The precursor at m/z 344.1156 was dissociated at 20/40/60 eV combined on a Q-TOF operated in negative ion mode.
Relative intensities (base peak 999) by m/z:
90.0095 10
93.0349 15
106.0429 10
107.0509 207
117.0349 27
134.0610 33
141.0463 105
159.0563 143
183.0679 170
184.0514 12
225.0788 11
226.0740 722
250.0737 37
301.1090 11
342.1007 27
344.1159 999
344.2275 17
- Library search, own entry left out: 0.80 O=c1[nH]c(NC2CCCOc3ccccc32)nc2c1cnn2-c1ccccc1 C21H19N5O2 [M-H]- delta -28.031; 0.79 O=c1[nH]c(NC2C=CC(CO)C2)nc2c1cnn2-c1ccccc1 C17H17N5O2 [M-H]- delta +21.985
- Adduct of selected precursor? [M-H]-
- MolecularFormula: C19H15N5O2
- The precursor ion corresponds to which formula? C19H14N5O2-
- Major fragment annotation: 250.0737 C13H8N5O-, 226.0740 C11H8N5O-, 183.0679 C10H7N4-, 134.0610 C8H8NO-, 107.0509 C7H7O-
- Which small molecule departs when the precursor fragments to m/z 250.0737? C6H6O
- SMILES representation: O=c1[nH]c(NC2COc3ccccc32)nc2c1cnn2-c1ccccc1
